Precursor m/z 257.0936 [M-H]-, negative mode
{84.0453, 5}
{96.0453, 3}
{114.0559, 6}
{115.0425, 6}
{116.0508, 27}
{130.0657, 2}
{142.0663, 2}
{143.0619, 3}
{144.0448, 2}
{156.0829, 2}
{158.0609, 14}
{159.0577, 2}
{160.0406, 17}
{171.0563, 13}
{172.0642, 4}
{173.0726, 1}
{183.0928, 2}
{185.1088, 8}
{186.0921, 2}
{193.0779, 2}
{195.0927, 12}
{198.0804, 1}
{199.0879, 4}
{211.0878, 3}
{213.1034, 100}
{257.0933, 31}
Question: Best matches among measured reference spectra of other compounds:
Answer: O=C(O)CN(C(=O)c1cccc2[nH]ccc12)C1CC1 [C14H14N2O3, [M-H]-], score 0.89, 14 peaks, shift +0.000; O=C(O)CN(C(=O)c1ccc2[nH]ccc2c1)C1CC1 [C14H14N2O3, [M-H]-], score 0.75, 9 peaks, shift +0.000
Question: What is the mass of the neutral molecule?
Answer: 258.1004
Question: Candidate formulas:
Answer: C14H14N2O3 (+1.7 ppm), C12H11FN6 (-7.9 ppm), C10H20ClFO4 (-9.8 ppm); 25 CHNOPSFCl formulas within 10 ppm
Question: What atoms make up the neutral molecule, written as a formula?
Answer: C14H14N2O3
Question: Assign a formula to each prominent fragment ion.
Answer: 213.1034 C13H13N2O-, 195.0927 C13H11N2-, 185.1088 C12H13N2-, 171.0563 C10H7N2O-, 158.0609 C10H8NO-, 116.0508 C8H6N-, 115.0425 C8H5N-, 114.0559 C5H8NO2-
Question: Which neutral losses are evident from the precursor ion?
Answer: CO2 (carbon dioxide) to 213.1034
Question: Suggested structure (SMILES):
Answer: C=CCN(CC(=O)O)C(=O)c1cccc2[nH]ccc12
Question: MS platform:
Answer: Bruker timsTOF Pro 2
Question: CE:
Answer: 20 eV
Question: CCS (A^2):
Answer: 164.0
